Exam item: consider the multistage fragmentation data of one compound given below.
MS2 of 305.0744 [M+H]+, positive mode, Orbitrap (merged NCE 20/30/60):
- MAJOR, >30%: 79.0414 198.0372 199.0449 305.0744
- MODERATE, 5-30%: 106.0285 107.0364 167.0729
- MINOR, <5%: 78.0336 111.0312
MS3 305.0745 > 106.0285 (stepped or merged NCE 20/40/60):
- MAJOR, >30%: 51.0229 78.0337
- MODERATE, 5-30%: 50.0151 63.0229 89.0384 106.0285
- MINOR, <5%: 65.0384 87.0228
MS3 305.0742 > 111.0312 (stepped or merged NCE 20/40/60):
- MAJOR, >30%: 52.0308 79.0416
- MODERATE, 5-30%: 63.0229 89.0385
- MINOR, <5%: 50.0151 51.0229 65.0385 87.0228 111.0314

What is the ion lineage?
C18H13N2OS+ -(C12H9NS)-> C6H4NO+
FORMULA: C18H12N2OS
SMILES: c1cccc2c1N(C(=O)c1ccncc1)c1ccccc1S2
